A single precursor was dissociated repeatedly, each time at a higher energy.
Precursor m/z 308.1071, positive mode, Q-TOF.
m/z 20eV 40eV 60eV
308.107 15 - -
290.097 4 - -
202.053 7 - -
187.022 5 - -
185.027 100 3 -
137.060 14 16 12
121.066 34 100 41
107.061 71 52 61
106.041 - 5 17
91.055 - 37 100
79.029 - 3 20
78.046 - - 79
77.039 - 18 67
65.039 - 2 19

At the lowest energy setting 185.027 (C8H9O3S+) is the base peak; at the highest, 91.055 (C7H7+) is.
Which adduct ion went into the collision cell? [M+H]+. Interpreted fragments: 185.027 C8H9O3S+, 121.066 C8H9O+, 107.061 C6H7N2+, 106.041 C5H4N3+, 91.055 C7H7+, 79.029 C4H3N2+, 78.046 C6H6+, 77.039 C6H5+. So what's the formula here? C14H17N3O3S. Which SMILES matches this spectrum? COc1ccc(S(=O)(=O)NC(C)c2cnccn2)c(C)c1.
